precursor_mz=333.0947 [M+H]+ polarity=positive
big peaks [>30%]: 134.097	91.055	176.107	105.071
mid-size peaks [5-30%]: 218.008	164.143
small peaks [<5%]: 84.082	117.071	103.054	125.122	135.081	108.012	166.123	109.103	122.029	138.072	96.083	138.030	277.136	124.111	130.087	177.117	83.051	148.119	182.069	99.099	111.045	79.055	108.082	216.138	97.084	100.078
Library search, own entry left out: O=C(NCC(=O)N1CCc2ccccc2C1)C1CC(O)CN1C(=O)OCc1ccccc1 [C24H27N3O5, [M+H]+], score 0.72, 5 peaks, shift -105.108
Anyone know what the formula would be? C13H20N2O4S2
Identify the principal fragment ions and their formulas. 108.012 C2H6NO2S+; 91.055 C7H7+; 84.082 C5H10N+
Groups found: sulfonamide, benzene ring, piperidine
Give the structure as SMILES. CS(=O)(=O)N1CCC(NS(=O)(=O)Cc2ccccc2)CC1
Title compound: N-(1-methanesulfonylpiperidin-4-yl)-1-phenylmethanesulfonamide
MS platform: Bruker timsTOF Pro 2
Collision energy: 40 eV
